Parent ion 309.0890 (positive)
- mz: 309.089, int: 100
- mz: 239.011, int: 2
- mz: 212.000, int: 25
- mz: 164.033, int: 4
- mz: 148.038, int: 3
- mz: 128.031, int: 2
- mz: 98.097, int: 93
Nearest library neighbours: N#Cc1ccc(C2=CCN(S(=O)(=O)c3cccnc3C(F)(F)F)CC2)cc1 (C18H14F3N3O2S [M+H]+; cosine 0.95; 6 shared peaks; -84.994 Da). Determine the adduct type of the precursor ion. [M+H]+. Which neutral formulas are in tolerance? C13H19F2O2PS (+1.9 ppm), C12H15F3N2O2S (+3.5 ppm), C11H17ClF4O3 (+4.8 ppm); 65 CHNOPSFCl formulas within 10 ppm. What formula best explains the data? C12H15F3N2O2S. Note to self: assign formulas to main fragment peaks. 212.000 C6H5F3NO2S+, 98.097 C6H12N+. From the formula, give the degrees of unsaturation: 5. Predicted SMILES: CC1CN(S(=O)(=O)c2ccc(C(F)(F)F)nc2)CC1C. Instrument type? Bruker timsTOF Pro 2. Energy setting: 20 eV. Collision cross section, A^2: 166.1.
